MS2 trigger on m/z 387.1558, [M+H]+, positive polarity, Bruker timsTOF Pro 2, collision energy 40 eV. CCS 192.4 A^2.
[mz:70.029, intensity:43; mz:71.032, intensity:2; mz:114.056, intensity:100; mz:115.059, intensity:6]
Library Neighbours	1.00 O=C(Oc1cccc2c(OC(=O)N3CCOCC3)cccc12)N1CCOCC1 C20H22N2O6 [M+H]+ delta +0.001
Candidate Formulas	C20H22N2O6 (+1.9 ppm), C19H23N4O3P (-5.8 ppm), C15H25ClF6O2 (+9.8 ppm), C10H23F5N6O2S (-9.9 ppm); 116 CHNOPSFCl formulas within 10 ppm
Formula	C20H22N2O6
Precursor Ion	C20H23N2O6+
Fragments	114.056 C5H8NO2+, 70.029 C3H4NO+
Smiles	O=C(Oc1cc2ccccc2cc1OC(=O)N1CCOCC1)N1CCOCC1
